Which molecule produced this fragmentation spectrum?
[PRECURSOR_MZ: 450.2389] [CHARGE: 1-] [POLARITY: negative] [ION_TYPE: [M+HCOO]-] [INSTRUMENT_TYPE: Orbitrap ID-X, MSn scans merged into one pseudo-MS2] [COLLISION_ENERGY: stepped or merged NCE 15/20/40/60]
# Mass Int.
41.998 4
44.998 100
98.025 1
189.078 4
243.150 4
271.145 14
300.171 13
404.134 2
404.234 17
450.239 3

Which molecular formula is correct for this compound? C25H31N3O2. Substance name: N-(1-BENZYLPIPERIDIN-4-YL)-5-OXO-1-(2-PHENYLETHYL)PYRROLIDINE-3-CARBOXAMIDE. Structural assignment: C1CC(NC(=O)C2CC(=O)N(CCc3ccccc3)C2)CCN1Cc1ccccc1.
